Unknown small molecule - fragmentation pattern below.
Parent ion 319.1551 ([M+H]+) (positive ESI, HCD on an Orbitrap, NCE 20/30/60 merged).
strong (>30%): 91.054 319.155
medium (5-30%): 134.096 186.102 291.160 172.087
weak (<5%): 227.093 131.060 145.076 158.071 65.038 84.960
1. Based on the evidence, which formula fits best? C19H18N4O
2. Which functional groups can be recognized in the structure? lactam; aniline nitrogen; benzene ring; piperazine
3. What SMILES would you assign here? O=C1CN(c2cnc3ccccc3n2)CCN1Cc1ccccc1
